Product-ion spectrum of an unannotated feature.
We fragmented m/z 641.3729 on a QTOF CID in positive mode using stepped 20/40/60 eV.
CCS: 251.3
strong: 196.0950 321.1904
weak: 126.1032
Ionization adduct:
[2M+H]+
Best-fit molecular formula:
C14H23F3N4O
Please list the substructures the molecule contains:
tertiary amine; morpholine; trifluoromethyl
Annotated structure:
c1(CN2CC(C(F)(F)F)OC(C)(C)C2)nnc(C)n1CCC
